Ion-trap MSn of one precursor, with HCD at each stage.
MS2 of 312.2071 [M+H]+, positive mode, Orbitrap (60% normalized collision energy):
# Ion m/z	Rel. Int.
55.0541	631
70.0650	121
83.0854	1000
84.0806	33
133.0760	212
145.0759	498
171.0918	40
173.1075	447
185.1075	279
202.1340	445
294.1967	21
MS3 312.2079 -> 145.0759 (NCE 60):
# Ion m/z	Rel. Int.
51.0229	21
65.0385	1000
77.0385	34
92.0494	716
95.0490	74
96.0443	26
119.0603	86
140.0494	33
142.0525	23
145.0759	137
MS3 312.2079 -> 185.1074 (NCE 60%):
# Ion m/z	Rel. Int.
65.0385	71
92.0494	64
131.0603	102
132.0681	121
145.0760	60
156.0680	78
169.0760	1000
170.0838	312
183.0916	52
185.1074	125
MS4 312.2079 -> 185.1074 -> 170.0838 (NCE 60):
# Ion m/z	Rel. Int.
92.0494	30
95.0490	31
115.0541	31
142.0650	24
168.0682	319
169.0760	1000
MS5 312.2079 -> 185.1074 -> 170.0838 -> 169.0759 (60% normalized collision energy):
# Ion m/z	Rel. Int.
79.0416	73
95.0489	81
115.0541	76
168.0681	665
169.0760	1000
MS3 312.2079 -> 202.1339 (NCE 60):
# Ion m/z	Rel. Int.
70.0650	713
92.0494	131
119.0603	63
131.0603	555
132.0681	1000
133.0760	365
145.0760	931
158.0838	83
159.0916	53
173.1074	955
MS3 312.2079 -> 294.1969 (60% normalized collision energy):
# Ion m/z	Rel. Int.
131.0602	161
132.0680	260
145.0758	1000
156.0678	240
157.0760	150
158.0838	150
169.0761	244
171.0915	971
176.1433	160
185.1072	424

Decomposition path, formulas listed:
C19H26N3O+ -(C10H17NO)-> C9H9N2+
C19H26N3O+ -(C7H13NO)-> C12H13N2+ -(CH3)-> C11H10N2+ -(H)-> C11H9N2+
C19H26N3O+ -(C7H10O)-> C12H16N3+
C19H26N3O+ -(H2O)-> C19H24N3+
Question: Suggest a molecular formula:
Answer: C19H25N3O
Question: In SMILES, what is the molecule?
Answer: O=C(C1CCCCC1)N1CCCC(c2nc3ccccc3[nH]2)C1
